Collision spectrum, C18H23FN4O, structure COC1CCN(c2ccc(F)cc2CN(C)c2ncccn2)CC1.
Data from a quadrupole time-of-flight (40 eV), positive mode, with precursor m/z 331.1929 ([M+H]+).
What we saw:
peak_mz = [190.103,164.088,136.056,149.064,148.057,109.046,124.057,188.088,175.081,222.130];
abundance = [1.00,0.51,0.31,0.09,0.05,0.04,0.04,0.03,0.03,0.03];
CCS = 172.1
